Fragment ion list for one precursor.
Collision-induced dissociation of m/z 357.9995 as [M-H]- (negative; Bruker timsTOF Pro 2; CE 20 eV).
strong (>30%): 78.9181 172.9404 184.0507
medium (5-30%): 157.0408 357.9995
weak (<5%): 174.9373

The [M-H]- assignment implies a neutral mass of 357.9995 + 1.0073 = 359.0068 Da.
Elemental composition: C16H11BrFN3O, -0.5 ppm, RDBE 12.
Formulas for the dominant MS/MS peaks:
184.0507 C10H6N3O-, loss of C6H4BrF
172.9404 C6H3BrF-, loss of C10H7N3O
78.9181 Br-, loss of C16H10FN3O; bromide
Which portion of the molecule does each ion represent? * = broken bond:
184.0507 *C(=O)Nc1cnn(-c2ccccc2)c1
172.9404 *c1c(F)cccc1Br
It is 2-bromo-6-fluoro-N-(1-phenyl-1H-pyrazol-4-yl)benzamide, C16H11BrFN3O; SMILES string O=C(Nc1cnn(-c2ccccc2)c1)c1c(F)cccc1Br.
